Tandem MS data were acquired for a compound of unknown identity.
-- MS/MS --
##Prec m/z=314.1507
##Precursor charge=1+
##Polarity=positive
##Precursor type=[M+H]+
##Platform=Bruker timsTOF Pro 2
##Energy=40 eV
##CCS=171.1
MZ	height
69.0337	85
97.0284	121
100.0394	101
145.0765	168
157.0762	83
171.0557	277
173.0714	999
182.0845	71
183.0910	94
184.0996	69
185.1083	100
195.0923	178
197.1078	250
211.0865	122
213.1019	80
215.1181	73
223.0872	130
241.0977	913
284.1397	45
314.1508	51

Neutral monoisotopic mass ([M+H]+): 314.1507 - 1.0073 = 313.1434 Da
Of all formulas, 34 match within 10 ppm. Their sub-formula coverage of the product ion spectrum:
C17H19N3O3 +2.5 ppm, 98%
C9H23N5O5S +4.6 ppm, 90%
C11H20N7O2P +5.8 ppm, 91%
C10H16FN9O2 +7.4 ppm, 93%
Record: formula C17H19N3O3; mass accuracy +2.5 ppm; RDBE 10; chosen by fragment support.
Explaining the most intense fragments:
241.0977 C14H13N2O2+, loss of C3H7NO
197.1078 C13H13N2+, loss of C4H7NO3
195.0923 C13H11N2+, loss of C4H9NO3
173.0714 C10H9N2O+, loss of C7H11NO2
171.0557 C10H7N2O+, loss of C7H13NO2
Fragment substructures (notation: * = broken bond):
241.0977 *C(=O)C1CCOC1c1nccn1-c1ccccc1
173.0714 *OC(*)c1nccn1-c1ccccc1
171.0557 *OC(*)c1nccn1-c1ccccc1
Formula C17H19N3O3 - structure O1CCC(C(=O)N2CC(O)C2)C1c1nccn1-c1ccccc1.
